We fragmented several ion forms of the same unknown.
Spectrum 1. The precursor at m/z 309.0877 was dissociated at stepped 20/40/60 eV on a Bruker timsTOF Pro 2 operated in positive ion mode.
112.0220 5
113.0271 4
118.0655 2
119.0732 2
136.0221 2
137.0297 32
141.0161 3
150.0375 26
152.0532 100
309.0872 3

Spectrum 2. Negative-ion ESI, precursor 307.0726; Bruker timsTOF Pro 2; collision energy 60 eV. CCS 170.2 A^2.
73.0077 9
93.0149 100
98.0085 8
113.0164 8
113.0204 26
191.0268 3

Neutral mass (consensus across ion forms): 308.0804 from 309.0877 as [M+H]+; 308.0799 from 307.0726 as [M-H]-
formula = C15H14F2N2OS
fragments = from the [M+H]+ precursor, 152.0532 C8H10NS+; 150.0375 C8H8NS+; 137.0297 C7H7NS+; 112.0220 C5H6NS+
smiles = Cc1csc(C(NC(=O)c2cccc(F)c2F)C2CC2)n1
name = N-[cyclopropyl(4-methyl-1,3-thiazol-2-yl)methyl]-2,3-difluorobenzamide
